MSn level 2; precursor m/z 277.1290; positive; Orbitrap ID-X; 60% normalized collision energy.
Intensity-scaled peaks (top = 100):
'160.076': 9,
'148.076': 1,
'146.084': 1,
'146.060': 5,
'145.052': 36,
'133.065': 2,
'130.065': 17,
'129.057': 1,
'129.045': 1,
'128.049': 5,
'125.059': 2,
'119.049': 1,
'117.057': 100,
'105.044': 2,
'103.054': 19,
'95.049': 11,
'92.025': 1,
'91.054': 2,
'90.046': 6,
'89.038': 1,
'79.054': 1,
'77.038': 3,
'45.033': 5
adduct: [M+H]+
formula: C13H16N4O3
smiles: n1nn(-c2cccc(OC)c2)cc1CNC(=O)COC
